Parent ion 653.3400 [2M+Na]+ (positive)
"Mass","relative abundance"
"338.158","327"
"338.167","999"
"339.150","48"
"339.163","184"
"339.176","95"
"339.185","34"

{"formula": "C18H22FN3O", "precursor_ion": "C36H44F2N6NaO2+", "instrument": "Bruker timsTOF Pro 2", "collision_energy": "40 eV", "ccs": "244.9"}
